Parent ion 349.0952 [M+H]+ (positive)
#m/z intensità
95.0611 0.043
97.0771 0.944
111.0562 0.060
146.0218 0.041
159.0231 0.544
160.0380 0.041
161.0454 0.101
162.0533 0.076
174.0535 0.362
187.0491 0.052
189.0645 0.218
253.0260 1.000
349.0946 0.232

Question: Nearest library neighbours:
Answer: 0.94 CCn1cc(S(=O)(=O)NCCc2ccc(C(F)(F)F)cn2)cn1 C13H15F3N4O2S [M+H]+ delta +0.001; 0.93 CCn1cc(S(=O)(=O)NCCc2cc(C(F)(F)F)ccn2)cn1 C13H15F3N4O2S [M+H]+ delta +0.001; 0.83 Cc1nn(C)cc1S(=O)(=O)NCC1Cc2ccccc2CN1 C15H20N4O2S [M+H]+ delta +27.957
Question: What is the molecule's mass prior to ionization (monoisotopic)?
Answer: 348.0868
Question: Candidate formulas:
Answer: C10H23Cl2N4O3P (-1.6 ppm), C11H21FO9S (-3.2 ppm), C13H15F3N4O2S (+3.3 ppm), C15H13F5N2O2 (-5.2 ppm); 109 CHNOPSFCl formulas within 10 ppm
Question: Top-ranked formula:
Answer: C13H15F3N4O2S
Question: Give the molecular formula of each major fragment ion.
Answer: 253.0260 C8H8F3N2O2S+, 174.0535 C8H7F3N+, 97.0771 C5H9N2+
Question: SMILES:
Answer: Cc1c(S(=O)(=O)NCCc2ccc(C(F)(F)F)cn2)cnn1C
Question: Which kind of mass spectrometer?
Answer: Bruker timsTOF Pro 2
Question: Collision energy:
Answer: stepped 20/40/60 eV
Question: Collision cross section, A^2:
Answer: 174.3
